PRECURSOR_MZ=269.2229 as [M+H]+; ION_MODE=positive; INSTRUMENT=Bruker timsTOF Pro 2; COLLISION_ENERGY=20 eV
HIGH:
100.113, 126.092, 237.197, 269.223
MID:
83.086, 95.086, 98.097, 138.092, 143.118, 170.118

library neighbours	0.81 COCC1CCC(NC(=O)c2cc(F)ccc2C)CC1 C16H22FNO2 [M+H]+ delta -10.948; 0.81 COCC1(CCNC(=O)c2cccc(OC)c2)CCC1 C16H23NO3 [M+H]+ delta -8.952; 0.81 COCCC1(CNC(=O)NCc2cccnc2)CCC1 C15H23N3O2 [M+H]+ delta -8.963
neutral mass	268.2151
formula	C15H28N2O2
precursor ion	C15H29N2O2+
fragments	237.197 C14H25N2O+, 126.092 C7H12NO+, 100.113 C6H14N+
neutral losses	CH4O (methanol) to 237.197
groups	methoxy; urea
name	N-{[1-(2-methoxyethyl)cyclobutyl]methyl}azepane-1-carboxamide
smiles	COCCC1(CNC(=O)N2CCCCCC2)CCC1
